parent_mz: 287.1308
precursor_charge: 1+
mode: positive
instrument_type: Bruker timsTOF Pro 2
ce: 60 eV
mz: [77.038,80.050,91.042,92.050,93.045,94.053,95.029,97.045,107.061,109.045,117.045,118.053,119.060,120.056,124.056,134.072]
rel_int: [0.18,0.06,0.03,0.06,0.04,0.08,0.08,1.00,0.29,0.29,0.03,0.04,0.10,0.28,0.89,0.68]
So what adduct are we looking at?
[M+H]+
What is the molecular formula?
C15H15FN4O
Key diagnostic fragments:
109.045 = fluorobenzyl; 77.038 = phenyl
Any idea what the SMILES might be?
NC(=O)C(c1ccc(F)cc1)N1CCc2cncnc2C1
